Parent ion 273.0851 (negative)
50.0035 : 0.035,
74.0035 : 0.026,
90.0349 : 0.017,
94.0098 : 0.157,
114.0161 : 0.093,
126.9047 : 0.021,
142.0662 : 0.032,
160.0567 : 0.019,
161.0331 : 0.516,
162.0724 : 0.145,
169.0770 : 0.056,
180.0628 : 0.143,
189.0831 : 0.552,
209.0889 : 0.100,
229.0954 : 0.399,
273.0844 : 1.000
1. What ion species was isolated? [M-H]-
2. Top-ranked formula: C12H13F3N2O2
3. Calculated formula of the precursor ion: C12H12F3N2O2-
4. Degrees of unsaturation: 6
5. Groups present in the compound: carboxylic acid, pyridine, piperidine, trifluoromethyl
6. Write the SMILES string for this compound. O=C(O)C1CCN(c2ccc(C(F)(F)F)cn2)CC1
7. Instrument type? Orbitrap ID-X, MSn scans merged into one pseudo-MS2
8. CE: stepped or merged NCE 20/40/45/60
